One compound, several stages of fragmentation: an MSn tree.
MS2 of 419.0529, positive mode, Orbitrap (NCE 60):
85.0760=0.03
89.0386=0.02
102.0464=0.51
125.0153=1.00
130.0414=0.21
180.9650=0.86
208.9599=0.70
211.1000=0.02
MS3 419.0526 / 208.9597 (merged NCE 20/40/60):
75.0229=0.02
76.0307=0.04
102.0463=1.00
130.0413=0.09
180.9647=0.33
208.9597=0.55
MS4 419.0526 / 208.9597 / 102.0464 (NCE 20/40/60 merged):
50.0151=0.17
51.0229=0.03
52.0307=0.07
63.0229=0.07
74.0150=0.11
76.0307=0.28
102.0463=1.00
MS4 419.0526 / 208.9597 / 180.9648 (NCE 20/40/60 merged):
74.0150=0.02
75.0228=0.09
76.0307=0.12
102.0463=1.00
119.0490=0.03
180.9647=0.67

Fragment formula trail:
C20H21BrClN2O+, minus C11H15ClN2 gives C9H6BrO+, minus CBrO gives C8H6+
C20H21BrClN2O+, minus C11H15ClN2 gives C9H6BrO+, minus CO gives C8H6Br+
{"adduct": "[M+H]+", "formula": "C20H20BrClN2O", "smiles": "O=C(C=Cc1ccc(Br)cc1)N1CCN(Cc2ccc(Cl)cc2)CC1"}
